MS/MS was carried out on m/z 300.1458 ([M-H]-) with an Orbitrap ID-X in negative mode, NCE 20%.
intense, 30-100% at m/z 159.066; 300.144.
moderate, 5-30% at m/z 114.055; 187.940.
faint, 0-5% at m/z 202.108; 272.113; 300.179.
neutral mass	301.1539
candidate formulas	C10H19F4N5O (+1.7 ppm), C15H19N5O2 (-2.7 ppm), C8H24FN7S2 (+4.0 ppm); 11 CHNOPSFCl formulas within 5 ppm
formula	C15H19N5O2
groups	amide, pyrimidine
smiles	N(CCNC(=O)C1CCCO1)c1cc(-n2cccc2)ncn1
